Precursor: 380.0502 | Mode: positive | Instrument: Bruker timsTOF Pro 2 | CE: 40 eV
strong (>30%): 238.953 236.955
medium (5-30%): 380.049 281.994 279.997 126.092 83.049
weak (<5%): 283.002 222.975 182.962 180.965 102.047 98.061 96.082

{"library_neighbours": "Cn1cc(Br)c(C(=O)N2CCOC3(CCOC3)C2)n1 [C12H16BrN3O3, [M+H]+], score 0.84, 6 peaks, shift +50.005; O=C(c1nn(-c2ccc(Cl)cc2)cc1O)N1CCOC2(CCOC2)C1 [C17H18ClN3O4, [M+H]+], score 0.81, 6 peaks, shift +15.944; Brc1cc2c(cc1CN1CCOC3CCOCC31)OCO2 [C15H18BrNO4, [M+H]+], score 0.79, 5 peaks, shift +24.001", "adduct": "[M+H]+", "formula": "C17H18BrNO4", "groups": "amide, benzene ring, morpholine, furan, aryl bromide", "smiles": "Cc1c(C(=O)N2CCOCC23CCOC3)oc2c(Br)cccc12"}
